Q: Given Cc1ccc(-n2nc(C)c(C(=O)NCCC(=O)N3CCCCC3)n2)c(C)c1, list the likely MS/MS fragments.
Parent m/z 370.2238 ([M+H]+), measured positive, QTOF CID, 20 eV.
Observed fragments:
370.224 | 61 = C20H28N5O2+
285.135 | 100 = C15H17N4O2+
243.125 | 27 = C13H15N4O+
214.098 | 10 = C12H12N3O+
140.107 | 10 = C8H14NO+
86.097 | 64 = C5H12N+
Collision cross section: 202.8
